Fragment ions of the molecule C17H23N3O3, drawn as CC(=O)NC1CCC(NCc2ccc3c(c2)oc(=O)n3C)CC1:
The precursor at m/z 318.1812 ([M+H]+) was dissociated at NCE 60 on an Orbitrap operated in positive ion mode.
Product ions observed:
162.055 [100] 118.065 [37] 103.041 [10] 95.049 [8] 91.054 [8] 77.038 [7]
